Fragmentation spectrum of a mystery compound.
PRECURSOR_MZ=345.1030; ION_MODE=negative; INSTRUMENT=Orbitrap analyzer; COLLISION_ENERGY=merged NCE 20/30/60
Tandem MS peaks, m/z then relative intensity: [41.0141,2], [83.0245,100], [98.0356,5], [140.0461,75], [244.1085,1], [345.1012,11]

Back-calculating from [M-H]-, 345.1030 + 1.0073 yields a neutral mass of 346.1103 Da.
Formula: C16H18N4O3S, +0.9 ppm, RDBE 10 (one of 44 candidates at 5 ppm).
Going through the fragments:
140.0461 C5H6N3O2-, loss of C11H11NOS
98.0356 C3H4N3O-, loss of C13H13NO2S
83.0245 C3H3N2O-, loss of C13H14N2O2S
Fragment-to-structure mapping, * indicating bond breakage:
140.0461 *C(=NN(*)C(C)=O)NC(C)=O
83.0245 *N=C(*)NC(C)=O
Compound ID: N-(4-acetyl-1',5',7'-trimethyl-2'-oxospiro[1,3,4-thiadiazole-5,3'-indole]-2-yl)acetamide; molecular formula C16H18N4O3S; SMILES CC(=O)NC1=NN(C(C)=O)C2(S1)C(=O)N(C)c1c(C)cc(C)cc12
